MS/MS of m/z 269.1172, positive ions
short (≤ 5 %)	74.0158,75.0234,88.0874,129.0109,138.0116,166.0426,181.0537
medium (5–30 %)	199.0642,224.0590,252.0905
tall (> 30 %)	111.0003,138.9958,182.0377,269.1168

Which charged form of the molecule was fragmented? [M+H]+
Which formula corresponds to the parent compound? C12H17ClN4O
SMILES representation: CCNC(N)=NCCNC(=O)c1ccc(Cl)cc1
Compound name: N-(2-{[amino(ethylamino)methylidene]amino}ethyl)-4-chlorobenzamide
Instrument: Bruker timsTOF Pro 2
Energy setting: stepped 20/40/60 eV
CCS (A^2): 166.3
